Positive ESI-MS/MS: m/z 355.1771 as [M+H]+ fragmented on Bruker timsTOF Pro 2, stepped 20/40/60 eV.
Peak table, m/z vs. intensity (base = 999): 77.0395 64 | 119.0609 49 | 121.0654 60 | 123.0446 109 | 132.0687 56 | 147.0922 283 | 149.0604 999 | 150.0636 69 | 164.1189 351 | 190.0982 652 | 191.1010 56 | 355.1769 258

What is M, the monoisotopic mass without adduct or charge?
354.1692
Write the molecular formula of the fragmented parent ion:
C19H23N4O3+
Fragment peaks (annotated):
190.0982 C10H12N3O+; 164.1189 C9H14N3+; 149.0604 C9H9O2+; 147.0922 C9H11N2+; 123.0446 C7H7O2+
Write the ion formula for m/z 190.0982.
C10H12N3O+
Fragment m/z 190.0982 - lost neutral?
C9H11NO2
Are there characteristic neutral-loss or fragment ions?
77.0395 = phenyl
Deduce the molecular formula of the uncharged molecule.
C19H22N4O3
Unsaturation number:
11
Can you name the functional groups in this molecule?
aniline nitrogen, urea, benzene ring, pyridine, pyrrolidine
SMILES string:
c1ccc(N2CCC(NC(=O)NCc3ccc4c(c3)OCCO4)C2)nc1
Name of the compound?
1-[(2,3-dihydro-1,4-benzodioxin-6-yl)methyl]-3-[1-(pyridin-2-yl)pyrrolidin-3-yl]urea
